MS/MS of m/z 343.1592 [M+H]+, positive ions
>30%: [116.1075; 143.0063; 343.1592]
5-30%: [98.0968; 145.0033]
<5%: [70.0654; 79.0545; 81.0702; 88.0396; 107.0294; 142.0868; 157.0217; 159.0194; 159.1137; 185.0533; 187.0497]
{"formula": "C17H24ClFN2O2", "fragments": "143.0063 C7H5ClF+; 116.1075 C6H14NO+; 98.0968 C6H12N+", "smiles": "CC(C)C(NC(=O)N1CCCC(CO)C1)c1ccc(Cl)cc1F", "instrument": "Bruker timsTOF Pro 2", "collision_energy": "20/40/60 eV combined", "ccs": "180.0"}
